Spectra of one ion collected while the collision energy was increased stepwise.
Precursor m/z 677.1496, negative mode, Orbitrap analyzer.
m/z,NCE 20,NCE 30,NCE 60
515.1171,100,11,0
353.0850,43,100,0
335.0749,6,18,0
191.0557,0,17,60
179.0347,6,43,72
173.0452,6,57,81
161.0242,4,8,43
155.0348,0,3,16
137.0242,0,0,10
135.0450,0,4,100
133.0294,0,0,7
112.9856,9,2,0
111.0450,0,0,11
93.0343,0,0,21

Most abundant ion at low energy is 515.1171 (C25H23O12-); at high energy it is 135.0450 (C8H7O2-).
{"adduct": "[M-H]-", "fragments": "515.1171 C25H23O12-; 191.0557 C7H11O6-; 179.0347 C9H7O4-; 173.0452 C7H9O5-; 161.0242 C9H5O3-; 155.0348 C7H7O4-; 137.0242 C7H5O3-; 135.0450 C8H7O2-", "formula": "C34H30O15", "class": "Alcohols and polyols", "np_class": "Shikimates and Phenylpropanoids > Phenylpropanoids (C6-C3) > Cinnamic acids and derivatives", "name": "3,4,5-tricaffeoylquinic acid", "smiles": "O=C(C=Cc1ccc(O)c(O)c1)OC1CC(O)(C(=O)O)CC(OC(=O)C=Cc2ccc(O)c(O)c2)C1OC(=O)C=Cc1ccc(O)c(O)c1"}
